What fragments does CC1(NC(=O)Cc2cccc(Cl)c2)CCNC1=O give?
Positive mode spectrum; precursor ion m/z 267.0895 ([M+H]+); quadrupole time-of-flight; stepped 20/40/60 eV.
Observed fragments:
70.0652 43
87.0916 305
89.0383 125
98.0601 467
98.9996 57
115.0868 999
125.0156 702
267.0900 103
